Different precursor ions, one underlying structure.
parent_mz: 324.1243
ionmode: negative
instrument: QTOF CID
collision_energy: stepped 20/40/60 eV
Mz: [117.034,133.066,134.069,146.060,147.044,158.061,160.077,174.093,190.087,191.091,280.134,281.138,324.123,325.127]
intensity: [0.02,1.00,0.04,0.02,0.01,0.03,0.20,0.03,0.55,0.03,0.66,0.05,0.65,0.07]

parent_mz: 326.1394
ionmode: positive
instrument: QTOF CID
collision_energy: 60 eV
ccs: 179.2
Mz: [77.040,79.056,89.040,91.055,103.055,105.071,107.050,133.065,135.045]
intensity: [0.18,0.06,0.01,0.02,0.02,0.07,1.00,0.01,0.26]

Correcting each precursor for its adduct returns 325.1316 from 324.1243 as [M-H]-, 325.1321 from 326.1394 as [M+H]+.
{"formula": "C19H19NO4", "fragments": "from the [M+H]+ precursor, 135.045 C8H7O2+; 107.050 C7H7O+; 105.071 C8H9+; 79.056 C6H7+; 77.040 C6H5+", "smiles": "CN(Cc1ccc(C(=O)O)cc1)C(=O)C1COc2ccccc2C1", "name": "4-{[1-(3,4-dihydro-2H-1-benzopyran-3-yl)-N-methylformamido]methyl}benzoic acid"}
